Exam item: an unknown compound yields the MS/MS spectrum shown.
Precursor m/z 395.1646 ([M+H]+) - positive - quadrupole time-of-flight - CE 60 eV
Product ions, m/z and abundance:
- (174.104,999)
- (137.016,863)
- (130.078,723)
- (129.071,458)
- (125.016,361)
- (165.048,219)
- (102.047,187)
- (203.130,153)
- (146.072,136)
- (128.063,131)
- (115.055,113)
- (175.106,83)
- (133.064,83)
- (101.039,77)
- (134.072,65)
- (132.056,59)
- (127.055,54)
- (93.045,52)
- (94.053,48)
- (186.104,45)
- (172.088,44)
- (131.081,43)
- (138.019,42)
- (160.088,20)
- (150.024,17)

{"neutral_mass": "394.1560", "precursor_ion": "C22H24ClN4O+", "fragments": "165.048 C10H10Cl+; 137.016 C8H6Cl+; 130.078 C10H10+; 129.071 C10H9+; 125.016 C7H6Cl+", "diagnostic_ions": "125.016 = chlorobenzyl", "formula": "C22H23ClN4O", "rdbe": "13", "groups": "amide; benzene ring; pyridine; piperidine; aryl chloride", "smiles": "c1(C2CCCN(C(=O)C3(c4cccc(Cl)c4)CCC3)C2)nnc2ccccn12"}
